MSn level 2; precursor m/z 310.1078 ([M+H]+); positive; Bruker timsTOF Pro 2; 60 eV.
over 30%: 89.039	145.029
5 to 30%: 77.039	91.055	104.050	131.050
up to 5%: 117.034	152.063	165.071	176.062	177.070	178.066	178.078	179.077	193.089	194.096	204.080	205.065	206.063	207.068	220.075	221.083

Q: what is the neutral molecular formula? C18H15NO4
Main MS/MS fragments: 145.029 C9H5O2+; 89.039 C7H5+; 77.039 C6H5+
Give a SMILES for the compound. c1cc(C)c(NC(=O)c2cc3ccccc3o2)cc1C(=O)OC
Proper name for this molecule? methyl 3-(1-benzofuran-2-amido)-4-methylbenzoate
